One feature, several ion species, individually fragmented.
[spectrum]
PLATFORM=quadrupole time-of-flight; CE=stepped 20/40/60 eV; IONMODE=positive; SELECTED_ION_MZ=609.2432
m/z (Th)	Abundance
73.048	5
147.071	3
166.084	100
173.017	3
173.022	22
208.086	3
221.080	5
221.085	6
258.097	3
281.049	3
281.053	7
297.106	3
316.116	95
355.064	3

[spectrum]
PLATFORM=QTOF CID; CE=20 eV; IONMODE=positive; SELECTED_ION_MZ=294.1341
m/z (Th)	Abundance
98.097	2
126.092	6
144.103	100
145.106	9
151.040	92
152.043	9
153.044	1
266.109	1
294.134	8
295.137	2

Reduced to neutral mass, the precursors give 293.1270 from 609.2432 as [2M+Na]+, 293.1268 from 294.1341 as [M+H]+.
Formula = C15H19NO5
Fragments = from the [2M+Na]+ precursor, 316.116 C15H19NNaO5+; 221.085 C15H11NO+; 173.022 C8H6NaO3+; 166.084 C7H13NNaO2+
Smiles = COc1ccc(C(=O)N2CC(C(=O)O)CCC2C)c(O)c1
